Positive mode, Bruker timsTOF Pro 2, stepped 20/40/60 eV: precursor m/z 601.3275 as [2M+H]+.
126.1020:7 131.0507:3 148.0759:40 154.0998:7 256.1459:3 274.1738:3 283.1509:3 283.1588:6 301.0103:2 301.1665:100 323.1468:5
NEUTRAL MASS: 300.1586
FORMULA: C16H20N4O2
FRAGMENTS: 301.1665 C16H21N4O2+, 148.0759 C9H10NO+, 126.1020 C6H12N3+
SMILES: c1(CC)cc(NC(=O)C2NCCOc3ccccc32)nn1C
NAME: N-(5-ethyl-1-methyl-1H-pyrazol-3-yl)-2,3,4,5-tetrahydro-1,4-benzoxazepine-5-carboxamide
